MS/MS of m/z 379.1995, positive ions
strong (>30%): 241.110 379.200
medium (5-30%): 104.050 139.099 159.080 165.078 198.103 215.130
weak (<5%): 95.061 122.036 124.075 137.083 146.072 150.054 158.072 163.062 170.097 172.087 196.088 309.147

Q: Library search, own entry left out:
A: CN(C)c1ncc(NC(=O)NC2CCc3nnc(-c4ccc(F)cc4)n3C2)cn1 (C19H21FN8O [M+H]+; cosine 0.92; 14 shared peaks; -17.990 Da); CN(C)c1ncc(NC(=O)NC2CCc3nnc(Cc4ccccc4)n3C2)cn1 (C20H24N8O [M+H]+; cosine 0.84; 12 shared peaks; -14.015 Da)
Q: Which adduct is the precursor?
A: [M+H]+
Q: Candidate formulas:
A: C19H22N8O (+1.5 ppm), C9H28F2N10S2 (+3.8 ppm), C15H30N4O5S (-3.9 ppm); 65 CHNOPSFCl formulas within 10 ppm
Q: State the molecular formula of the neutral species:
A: C19H22N8O
Q: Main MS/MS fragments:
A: 241.110 C13H13N4O+; 215.130 C12H15N4+; 198.103 C12H12N3+; 165.078 C7H9N4O+; 139.099 C6H11N4+
Q: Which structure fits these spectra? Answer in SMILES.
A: CN(C)c1ncc(NC(=O)NC2CCc3nnc(-c4ccccc4)n3C2)cn1
Q: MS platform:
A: Bruker timsTOF Pro 2
Q: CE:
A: stepped 20/40/60 eV
Q: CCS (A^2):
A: 196.4
